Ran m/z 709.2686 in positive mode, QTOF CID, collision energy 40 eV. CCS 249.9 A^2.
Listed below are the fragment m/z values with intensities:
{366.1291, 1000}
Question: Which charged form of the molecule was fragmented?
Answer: [2M+Na]+
Question: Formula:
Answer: C17H20F3NO3
Question: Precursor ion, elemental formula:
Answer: C34H40F6N2NaO6+
